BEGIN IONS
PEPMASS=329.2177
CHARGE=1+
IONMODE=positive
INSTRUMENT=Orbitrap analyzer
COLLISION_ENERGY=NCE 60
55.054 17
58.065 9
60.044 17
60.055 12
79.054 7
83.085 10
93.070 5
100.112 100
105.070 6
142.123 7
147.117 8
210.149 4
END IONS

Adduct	[M+H]+
Candidate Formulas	C10H29ClN8O2 (+0.7 ppm), C13H30F2N4OS (-1.3 ppm), C15H28N4O4 (-1.9 ppm), C16H29FN4S (+2.2 ppm), C15H31ClF2N2O (+3.4 ppm); 7 CHNOPSFCl formulas within 5 ppm
Formula	C15H28N4O4
Precursor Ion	C15H29N4O4+
Fragments	100.112 C6H14N+, 83.085 C6H11+, 60.055 CH6N3+, 60.044 C2H6NO+, 55.054 C4H7+
Rdbe	4
Class	Amino acids, peptides, and analogues
Smiles	C(C)C(CC)C(NC(C)=O)C1C(N=C(N)N)CC(C(=O)O)C1O
Name	Peramivir
